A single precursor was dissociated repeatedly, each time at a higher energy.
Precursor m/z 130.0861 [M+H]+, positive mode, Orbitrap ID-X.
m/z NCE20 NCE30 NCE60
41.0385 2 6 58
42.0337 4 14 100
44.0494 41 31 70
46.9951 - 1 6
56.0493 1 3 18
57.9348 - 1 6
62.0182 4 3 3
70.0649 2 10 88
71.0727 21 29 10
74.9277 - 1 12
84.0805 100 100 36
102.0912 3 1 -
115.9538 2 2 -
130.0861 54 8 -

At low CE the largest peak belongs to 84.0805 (C5H10N+); by high CE, 42.0337 (C2H4N+) is largest.
- Interpreted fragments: 84.0805 C5H10N+, 71.0727 C4H9N+, 70.0649 C4H8N+, 56.0493 C3H6N+, 44.0494 C2H6N+, 42.0337 C2H4N+, 41.0385 C3H5+
- So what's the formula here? C6H11NO2
- Any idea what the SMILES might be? CN(CC(=O)O)C1CC1
